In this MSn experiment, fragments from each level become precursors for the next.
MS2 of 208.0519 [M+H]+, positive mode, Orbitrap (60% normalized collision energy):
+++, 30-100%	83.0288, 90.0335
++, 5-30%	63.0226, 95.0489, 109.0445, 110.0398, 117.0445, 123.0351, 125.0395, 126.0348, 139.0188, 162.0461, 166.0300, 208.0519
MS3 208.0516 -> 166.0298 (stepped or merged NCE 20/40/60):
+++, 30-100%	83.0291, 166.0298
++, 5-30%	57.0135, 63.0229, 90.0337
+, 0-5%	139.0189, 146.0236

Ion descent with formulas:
C9H7FN3O2+ -(CH2N2)-> C8H5FNO2+
Formula	C9H6FN3O2
Smiles	O=C(O)c1ccc(-n2cncn2)c(F)c1
